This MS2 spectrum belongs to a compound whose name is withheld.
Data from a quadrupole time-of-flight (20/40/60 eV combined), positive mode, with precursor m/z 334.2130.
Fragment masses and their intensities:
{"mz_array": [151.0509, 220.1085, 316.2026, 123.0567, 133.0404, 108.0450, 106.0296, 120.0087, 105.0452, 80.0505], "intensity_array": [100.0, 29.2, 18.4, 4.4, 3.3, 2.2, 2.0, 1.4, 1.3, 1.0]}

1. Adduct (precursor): [M+H]+
2. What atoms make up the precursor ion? C18H28N3O3+
3. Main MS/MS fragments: 316.2026 C18H26N3O2+, 220.1085 C11H14N3O2+, 151.0509 C7H7N2O2+, 133.0404 C7H5N2O+, 123.0567 C6H7N2O+
4. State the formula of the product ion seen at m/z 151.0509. C7H7N2O2+
5. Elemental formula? C18H27N3O3
6. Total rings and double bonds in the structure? 7
7. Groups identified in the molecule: amide, alcohol, pyrrolidine
8. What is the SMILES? C1CCCC(C2CCCN2C(=O)c2cc(C(N)=O)cn2C)C1(C)O
